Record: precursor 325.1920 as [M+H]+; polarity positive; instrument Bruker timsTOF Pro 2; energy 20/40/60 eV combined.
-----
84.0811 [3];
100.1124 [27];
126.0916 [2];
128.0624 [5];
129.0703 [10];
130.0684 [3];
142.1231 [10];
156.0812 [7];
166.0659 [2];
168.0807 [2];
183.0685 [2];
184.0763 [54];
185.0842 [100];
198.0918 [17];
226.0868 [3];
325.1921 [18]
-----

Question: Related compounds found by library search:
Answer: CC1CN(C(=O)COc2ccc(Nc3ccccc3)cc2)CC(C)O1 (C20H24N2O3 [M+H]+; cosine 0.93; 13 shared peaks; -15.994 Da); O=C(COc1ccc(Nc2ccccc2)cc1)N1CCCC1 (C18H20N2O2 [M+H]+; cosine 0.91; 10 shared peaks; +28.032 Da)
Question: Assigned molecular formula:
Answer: C20H24N2O2
Question: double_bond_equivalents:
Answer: 10
Question: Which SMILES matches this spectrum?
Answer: C1CN(C(=O)COc2ccc(Nc3ccccc3)cc2)CCC1C
